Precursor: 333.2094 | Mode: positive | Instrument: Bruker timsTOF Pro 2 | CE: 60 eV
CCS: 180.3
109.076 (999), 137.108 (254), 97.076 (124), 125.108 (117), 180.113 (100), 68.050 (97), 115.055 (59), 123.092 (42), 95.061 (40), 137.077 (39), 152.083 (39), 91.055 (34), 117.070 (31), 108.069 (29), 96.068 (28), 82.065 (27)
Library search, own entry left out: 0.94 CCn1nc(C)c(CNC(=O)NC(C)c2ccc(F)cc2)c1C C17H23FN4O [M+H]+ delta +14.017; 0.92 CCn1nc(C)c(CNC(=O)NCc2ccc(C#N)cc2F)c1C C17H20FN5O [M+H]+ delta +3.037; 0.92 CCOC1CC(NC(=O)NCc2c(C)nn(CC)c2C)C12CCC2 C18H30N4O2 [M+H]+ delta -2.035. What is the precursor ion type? [M+H]+. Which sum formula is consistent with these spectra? C18H25FN4O. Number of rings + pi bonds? 8. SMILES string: CCn1nc(C)c(CNC(=O)NC(C)c2ccc(F)c(C)c2)c1C.
